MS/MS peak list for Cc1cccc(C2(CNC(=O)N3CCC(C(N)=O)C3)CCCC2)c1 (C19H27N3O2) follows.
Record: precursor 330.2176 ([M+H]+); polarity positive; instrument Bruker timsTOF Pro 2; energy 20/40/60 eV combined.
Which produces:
# above 30% of base peak
98.061 115.087 330.219
# 5-30%
86.061 105.071 124.040 141.066 313.192
CCS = 178.7
